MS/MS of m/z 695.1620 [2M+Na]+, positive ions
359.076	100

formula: C15H14F2N4OS
instrument: Bruker timsTOF Pro 2
collision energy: 20/40/60 eV combined
ccs: 257.8
